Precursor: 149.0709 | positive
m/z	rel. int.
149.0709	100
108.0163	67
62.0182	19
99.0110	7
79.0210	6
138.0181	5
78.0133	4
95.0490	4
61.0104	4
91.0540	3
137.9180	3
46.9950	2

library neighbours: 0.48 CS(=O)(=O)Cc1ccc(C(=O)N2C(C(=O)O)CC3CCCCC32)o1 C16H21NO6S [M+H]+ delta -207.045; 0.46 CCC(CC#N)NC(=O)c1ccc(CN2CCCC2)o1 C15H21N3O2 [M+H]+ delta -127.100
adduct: [M+H-H2O]+
formula: C8H10N2O2
smiles: OC(=O)c1cc2n(n1)CCCC2
name: 4,5,6,7-Tetrahydropyrazolo[1,5-a]pyridine-2-carboxylic acid
instrument: Orbitrap ID-X
collision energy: NCE 20%
